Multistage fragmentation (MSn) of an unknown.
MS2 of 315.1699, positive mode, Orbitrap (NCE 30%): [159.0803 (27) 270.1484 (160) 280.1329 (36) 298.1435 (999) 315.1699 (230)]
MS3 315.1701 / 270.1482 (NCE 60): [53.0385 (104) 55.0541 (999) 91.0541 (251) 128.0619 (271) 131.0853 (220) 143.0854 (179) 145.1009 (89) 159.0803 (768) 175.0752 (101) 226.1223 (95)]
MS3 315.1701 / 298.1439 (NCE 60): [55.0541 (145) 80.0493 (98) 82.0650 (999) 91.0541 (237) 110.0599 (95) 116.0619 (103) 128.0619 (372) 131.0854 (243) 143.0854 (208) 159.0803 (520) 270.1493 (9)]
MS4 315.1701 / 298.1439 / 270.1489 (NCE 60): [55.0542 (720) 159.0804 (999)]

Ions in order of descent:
C18H23N2O3+, minus CH3NO gives C17H20NO2+
C18H23N2O3+, minus H3N gives C18H20NO3+, minus CO gives C17H20NO2+
{"adduct": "[M+H]+", "formula": "C18H22N2O3", "class": "Phenylpropanoids and polyketides > Coumarins and derivatives", "smiles": "Cc1ccc2c(CN3CCC(C(N)=O)CC3)cc(=O)oc2c1C"}
